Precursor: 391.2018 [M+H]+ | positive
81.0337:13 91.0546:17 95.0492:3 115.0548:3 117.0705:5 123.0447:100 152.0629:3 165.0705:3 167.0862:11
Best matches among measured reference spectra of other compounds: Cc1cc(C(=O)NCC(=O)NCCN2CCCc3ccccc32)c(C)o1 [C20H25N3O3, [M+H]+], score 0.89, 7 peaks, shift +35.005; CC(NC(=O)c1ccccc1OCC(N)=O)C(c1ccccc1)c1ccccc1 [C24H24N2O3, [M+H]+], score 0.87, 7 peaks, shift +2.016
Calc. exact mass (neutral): 390.1943
Which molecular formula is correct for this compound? C24H26N2O3
Identify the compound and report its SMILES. Cc1cc(C(=O)NCC(=O)NCCC(c2ccccc2)c2ccccc2)c(C)o1
Which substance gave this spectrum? 2-[(2,5-dimethylfuran-3-yl)formamido]-N-(3,3-diphenylpropyl)acetamide
Which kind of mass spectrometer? Bruker timsTOF Pro 2
CE: 60 eV
Collision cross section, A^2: 201.8
